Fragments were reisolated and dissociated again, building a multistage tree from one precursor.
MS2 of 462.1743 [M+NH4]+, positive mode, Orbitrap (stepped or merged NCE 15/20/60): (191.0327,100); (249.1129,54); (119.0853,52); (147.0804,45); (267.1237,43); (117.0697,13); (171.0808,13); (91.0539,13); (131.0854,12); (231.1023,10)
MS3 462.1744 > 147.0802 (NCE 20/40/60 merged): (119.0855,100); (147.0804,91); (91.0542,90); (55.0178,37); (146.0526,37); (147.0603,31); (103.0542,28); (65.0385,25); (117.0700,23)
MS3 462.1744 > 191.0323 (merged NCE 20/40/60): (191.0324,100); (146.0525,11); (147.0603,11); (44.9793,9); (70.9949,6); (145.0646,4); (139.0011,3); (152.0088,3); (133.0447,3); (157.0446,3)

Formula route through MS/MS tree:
C24H29FNO5S+ -(C14H18FNO4S)-> C10H11O+
C24H29FNO5S+ -(C13H21NO5)-> C11H8FS+
Formula	C24H25FO5S
Name	Canagliflozin
Smiles	Cc1ccc(C2OC(CO)C(O)C(O)C2O)cc1Cc1ccc(-c2ccc(F)cc2)s1
